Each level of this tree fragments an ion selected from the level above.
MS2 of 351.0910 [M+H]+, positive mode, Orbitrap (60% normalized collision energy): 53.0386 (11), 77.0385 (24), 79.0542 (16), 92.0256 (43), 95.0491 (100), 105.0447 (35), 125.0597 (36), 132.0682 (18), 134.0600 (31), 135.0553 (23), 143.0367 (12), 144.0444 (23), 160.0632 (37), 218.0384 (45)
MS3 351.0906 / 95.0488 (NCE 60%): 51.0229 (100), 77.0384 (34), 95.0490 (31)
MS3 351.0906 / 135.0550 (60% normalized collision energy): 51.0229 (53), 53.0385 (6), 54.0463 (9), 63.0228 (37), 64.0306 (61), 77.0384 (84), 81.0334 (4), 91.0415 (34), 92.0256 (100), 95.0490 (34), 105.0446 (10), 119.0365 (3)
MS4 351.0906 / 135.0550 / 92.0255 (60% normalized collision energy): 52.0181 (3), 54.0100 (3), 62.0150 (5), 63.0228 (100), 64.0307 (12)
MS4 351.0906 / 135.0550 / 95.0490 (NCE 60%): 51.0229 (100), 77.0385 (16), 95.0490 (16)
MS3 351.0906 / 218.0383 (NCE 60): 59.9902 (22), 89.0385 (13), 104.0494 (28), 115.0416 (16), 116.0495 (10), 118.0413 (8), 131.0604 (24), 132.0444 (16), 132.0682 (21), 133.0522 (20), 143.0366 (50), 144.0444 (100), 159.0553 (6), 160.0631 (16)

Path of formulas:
C18H15N4O2S+, minus C12H8N4OS gives C6H7O+
C18H15N4O2S+, minus C8H7NO gives C10H8N3OS+
What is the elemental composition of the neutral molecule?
C18H14N4O2S
SMILES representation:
n1nc(-c2cc3ccccc3o2)n2c1SC(c1ccc(OC)cc1)N2
